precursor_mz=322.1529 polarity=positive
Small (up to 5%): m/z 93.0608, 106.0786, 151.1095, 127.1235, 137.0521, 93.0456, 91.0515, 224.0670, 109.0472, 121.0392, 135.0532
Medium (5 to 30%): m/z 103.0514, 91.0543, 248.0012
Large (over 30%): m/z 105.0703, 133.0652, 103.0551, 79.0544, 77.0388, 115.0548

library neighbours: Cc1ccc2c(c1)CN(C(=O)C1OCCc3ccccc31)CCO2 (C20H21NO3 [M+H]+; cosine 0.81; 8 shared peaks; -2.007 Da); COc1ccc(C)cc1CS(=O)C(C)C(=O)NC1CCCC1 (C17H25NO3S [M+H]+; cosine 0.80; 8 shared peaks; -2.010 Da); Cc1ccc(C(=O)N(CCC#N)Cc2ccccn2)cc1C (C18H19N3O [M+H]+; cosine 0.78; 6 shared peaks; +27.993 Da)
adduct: [M+Na]+
formula: C17H21N3O2
fragments: 133.0652 C9H9O+; 105.0703 C8H9+; 103.0551 C8H7+
diagnostic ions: 91.0543 = benzyl/tropylium; 77.0388 = phenyl
smiles: CCc1ccccc1C(=O)N1CCCCCC1c1ncon1
instrument: Bruker timsTOF Pro 2
collision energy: 60 eV
ccs: 176.6
